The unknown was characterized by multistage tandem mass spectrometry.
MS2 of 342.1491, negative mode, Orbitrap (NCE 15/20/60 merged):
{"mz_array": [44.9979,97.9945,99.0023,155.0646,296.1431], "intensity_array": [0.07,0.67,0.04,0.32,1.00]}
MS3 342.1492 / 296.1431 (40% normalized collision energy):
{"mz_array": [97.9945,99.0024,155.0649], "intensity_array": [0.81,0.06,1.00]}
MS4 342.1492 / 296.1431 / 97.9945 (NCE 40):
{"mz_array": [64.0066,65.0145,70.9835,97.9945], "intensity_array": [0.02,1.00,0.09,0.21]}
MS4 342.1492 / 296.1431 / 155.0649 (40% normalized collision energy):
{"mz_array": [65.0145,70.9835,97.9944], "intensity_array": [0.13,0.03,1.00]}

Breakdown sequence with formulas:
C15H24N3O4S-, minus CH2O2 gives C14H22N3O2S-, minus C11H20NO2 gives C3H2N2S-
C15H24N3O4S-, minus CH2O2 gives C14H22N3O2S-, minus C7H11NO2 gives C7H11N2S-
Adduct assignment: [M+HCOO]-. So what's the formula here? C14H23N3O2S. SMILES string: CC(C)(C)c1cnc(NC(=O)NC2CC(O)C2(C)C)s1.
